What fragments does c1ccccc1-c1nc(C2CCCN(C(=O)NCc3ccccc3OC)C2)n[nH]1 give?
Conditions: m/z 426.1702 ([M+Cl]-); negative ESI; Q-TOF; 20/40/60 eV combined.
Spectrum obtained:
174.1344   3%
202.1243   10%
227.1303   100%
228.1392   4%
330.1313   4%
390.1936   11%
Collision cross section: 208.5
